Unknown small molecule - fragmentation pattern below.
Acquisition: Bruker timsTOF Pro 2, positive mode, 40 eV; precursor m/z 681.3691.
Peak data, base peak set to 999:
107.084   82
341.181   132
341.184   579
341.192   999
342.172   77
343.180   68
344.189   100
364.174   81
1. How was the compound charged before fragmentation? [2M+H]+
2. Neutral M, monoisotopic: 340.1821
3. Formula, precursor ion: C34H57N4O6S2+
4. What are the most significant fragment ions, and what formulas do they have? 107.084 C8H11+
5. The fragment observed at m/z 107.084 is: C8H11+
6. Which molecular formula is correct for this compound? C17H28N2O3S
7. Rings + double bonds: 5
8. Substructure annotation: amide, sulfonamide, piperidine
9. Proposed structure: C1(C)(C)C2CCC13CS(=O)(=O)N(CC(=O)N1CCCCC1)C3C2
